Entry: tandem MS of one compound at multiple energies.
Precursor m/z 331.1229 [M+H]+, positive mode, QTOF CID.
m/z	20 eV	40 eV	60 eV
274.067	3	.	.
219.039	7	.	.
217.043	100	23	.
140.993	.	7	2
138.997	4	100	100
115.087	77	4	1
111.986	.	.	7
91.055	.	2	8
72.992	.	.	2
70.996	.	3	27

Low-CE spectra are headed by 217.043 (C11H9N2OS+); high-CE spectra are headed by 138.997 (C5H3N2OS+).
1. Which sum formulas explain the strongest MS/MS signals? 217.043 C11H9N2OS+; 138.997 C5H3N2OS+; 115.087 C5H11N2O+
2. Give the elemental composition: C16H18N4O2S
3. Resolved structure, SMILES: O=C(CNC(=O)Nc1nc(Cc2ccccc2)cs1)NC1CC1
